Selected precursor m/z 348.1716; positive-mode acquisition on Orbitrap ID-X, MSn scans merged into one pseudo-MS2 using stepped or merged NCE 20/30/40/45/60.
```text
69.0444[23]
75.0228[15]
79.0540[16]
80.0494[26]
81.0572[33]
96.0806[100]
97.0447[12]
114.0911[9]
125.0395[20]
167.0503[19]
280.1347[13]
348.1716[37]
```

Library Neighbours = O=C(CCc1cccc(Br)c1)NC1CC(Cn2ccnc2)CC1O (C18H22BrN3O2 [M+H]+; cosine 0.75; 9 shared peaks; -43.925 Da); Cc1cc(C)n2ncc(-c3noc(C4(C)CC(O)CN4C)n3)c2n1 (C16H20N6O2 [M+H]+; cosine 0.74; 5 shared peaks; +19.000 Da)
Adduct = [M+H]+
Candidate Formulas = C18H22FN3O3 (-0.6 ppm), C10H24ClF2N7O2 (-1.4 ppm), C19H26NO3P (-2.0 ppm), C13H26ClN7S (-4.5 ppm); 24 CHNOPSFCl formulas within 5 ppm
Formula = C18H22FN3O3
Fragments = 167.0503 C9H8FO2+, 125.0395 C7H6FO+, 96.0806 C6H10N+, 81.0572 C5H7N+, 80.0494 C5H6N+, 79.0540 C6H7+, 75.0228 C6H3+, 69.0444 C3H5N2+
Smiles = O=C(CCOc1ccccc1F)NC1CC(Cn2ccnc2)CC1O
